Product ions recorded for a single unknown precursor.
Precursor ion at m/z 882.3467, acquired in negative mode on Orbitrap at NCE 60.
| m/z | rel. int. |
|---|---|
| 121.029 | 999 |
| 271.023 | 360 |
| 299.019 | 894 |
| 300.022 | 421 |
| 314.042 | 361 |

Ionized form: [M+Cl]-
Suggest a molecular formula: C46H57NO14
Equivalents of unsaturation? 19
Please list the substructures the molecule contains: ester, amide, ketone, alcohol, benzene ring
SMILES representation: CCCCCC(=O)NC(c1ccccc1)C(O)C(=O)OC1CC2(O)C(OC(=O)c3ccccc3)C3C4(OC(C)=O)COC4CC(O)C3(C)C(=O)C(OC(C)=O)C(=C1C)C2(C)C
Any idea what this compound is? Taxol C
Name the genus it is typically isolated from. Taxus
